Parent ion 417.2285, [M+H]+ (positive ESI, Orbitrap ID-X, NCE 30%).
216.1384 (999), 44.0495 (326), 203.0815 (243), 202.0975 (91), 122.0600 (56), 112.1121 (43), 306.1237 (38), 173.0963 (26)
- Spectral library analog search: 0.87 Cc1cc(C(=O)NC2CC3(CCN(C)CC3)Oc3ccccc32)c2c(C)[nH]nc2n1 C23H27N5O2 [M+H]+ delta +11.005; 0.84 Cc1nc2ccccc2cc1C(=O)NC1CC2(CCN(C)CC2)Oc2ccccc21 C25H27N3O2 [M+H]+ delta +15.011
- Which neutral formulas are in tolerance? C25H28N4O2 (0.0 ppm), C25H36OS2 (+1.1 ppm), C15H34F2N6OS2 (+2.1 ppm), C20H28F4N4O (+3.1 ppm), C11H33N10O3PS (+4.0 ppm); 52 CHNOPSFCl formulas within 5 ppm
- Molecular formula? C25H28N4O2
- Functional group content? amide, tertiary amine, benzene ring, piperidine, imidazole
- Deduced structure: Cc1[nH]c(-c2ccccc2)nc1C(=O)NC1CC2(CCN(C)CC2)Oc2ccccc21
